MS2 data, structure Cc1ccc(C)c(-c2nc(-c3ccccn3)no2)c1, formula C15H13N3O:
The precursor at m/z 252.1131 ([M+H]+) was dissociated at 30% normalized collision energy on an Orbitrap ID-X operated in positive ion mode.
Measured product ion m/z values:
high (> 30 %) | 133.064
mid (5–30 %) | 105.070 [C8H9+], 123.080, 252.113 [C15H14N3O+]
low (≤ 5 %) | 121.039
